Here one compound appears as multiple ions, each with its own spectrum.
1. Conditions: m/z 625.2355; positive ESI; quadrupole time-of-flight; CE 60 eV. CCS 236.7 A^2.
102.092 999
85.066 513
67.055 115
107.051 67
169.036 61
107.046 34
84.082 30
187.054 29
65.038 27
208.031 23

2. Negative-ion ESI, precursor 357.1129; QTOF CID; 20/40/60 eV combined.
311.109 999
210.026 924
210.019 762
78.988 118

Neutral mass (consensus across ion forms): 312.1141 from 625.2355 as [2M+H]+, 312.1147 from 357.1129 as [M+HCOO]-
- Anyone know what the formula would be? C14H20N2O4S
- Fragment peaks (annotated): from the [2M+H]+ precursor, 102.092 C5H12NO+, 85.066 C5H9O+, 84.082 C5H10N+, 67.055 C5H7+
- SMILES: c1cc(CNC(=O)NCC2CCCO2)ccc1S(C)(=O)=O
